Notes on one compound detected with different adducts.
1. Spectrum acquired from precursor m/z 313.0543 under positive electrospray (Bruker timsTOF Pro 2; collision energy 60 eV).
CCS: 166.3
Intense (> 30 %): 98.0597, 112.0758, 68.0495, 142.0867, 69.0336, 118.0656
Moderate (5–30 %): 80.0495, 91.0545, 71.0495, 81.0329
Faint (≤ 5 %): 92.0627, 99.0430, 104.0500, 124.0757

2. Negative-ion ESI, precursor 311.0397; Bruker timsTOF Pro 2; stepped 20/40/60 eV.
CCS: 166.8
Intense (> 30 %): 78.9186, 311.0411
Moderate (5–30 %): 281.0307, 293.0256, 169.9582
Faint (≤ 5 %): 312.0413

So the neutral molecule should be 312.0470 from 313.0543 as [M+H]+; 312.0470 from 311.0397 as [M-H]-.
FORMULA	C13H17BrN2O2
FRAGMENTS	from the [M-H]- precursor, 281.0307 C12H14BrN2O-, 78.9186 Br-
SMILES	O=C(NCCNc1cccc(Br)c1)C1CCOC1
NAME	N-{2-[(3-bromophenyl)amino]ethyl}oxolane-3-carboxamide
